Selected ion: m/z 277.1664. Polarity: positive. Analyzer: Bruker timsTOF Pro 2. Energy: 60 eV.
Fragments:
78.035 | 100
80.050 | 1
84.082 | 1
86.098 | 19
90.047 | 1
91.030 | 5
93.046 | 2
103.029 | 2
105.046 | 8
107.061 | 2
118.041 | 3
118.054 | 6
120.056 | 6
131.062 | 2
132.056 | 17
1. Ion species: [M+H]+
2. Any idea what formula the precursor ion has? C14H21N4O2+
3. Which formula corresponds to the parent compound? C14H20N4O2
4. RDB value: 7
5. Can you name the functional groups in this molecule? tertiary amine; pyridine
6. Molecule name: 4-[3-(diethylamino)propyl]-3-(pyridin-3-yl)-4,5-dihydro-1,2,4-oxadiazol-5-one
7. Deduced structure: c1(=O)onc(-c2cccnc2)n1CCCN(CC)CC
